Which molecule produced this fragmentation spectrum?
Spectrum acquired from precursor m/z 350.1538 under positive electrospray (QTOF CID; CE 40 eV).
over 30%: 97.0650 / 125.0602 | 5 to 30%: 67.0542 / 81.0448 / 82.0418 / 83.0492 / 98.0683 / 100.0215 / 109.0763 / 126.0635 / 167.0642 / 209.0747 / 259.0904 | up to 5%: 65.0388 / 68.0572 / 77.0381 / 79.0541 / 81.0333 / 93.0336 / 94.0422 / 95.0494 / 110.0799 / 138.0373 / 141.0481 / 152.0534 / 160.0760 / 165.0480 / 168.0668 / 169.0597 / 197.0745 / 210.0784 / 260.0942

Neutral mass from [M+H]+: 350.1538 - 1.0073 = 349.1465 Da.
Accurate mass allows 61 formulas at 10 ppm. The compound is C17H23N3O3S (+1.5 ppm, 8 rings plus double bonds).
Interpretation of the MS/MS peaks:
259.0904 C14H15N2OS+, loss of C3H9NO2
209.0747 C10H13N2OS+, loss of C7H11NO2
167.0642 C8H11N2S+, loss of C9H13NO3
125.0602 C7H9O2+, loss of C10H15N3OS
109.0763 C6H9N2+, loss of C11H15NO3S
100.0215 C4H6NS+, loss of C13H18N2O3
97.0650 C6H9O+, loss of C11H15N3O2S
83.0492 C5H7O+, loss of C12H17N3O2S
67.0542 C5H7+, loss of C12H17N3O3S
Annotated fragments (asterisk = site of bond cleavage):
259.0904 *Cc1ccc(CN2CCC(*)(c3nc(C)cs3)C2)o1
209.0747 *CCC(C*)(NC(C)=O)c1nc(C)cs1
167.0642 *N1CCC(*)(c2nc(C)cs2)C1
125.0602 *Cc1ccc(COC)o1
Pretty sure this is COCc1ccc(CN2CCC(NC(C)=O)(c3nc(C)cs3)C2)o1 - formula checks out as C17H23N3O3S.
